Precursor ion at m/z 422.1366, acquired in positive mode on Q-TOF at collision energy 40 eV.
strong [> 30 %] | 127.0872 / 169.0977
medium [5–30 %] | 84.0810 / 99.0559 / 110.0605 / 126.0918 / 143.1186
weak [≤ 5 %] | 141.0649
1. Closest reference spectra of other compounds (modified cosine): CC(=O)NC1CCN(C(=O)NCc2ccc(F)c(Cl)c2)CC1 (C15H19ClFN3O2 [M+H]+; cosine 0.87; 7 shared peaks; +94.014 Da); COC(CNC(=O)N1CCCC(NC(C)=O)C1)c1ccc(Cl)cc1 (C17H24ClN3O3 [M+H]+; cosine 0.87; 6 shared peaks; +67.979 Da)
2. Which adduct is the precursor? [M+H]+
3. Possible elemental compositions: C17H22F3N3O4S (+2.4 ppm), C13H22F3N3O9 (-3.5 ppm), C15H23N3O11 (-9.3 ppm); 186 CHNOPSFCl formulas within 10 ppm
4. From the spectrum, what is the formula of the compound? C17H22F3N3O4S
5. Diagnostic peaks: 84.0810 = tetrahydropyridinium (piperidine type)
6. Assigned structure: CC(=O)NC1CCN(C(=O)NCc2cc(C(F)(F)F)cc(S(C)(=O)=O)c2)CC1
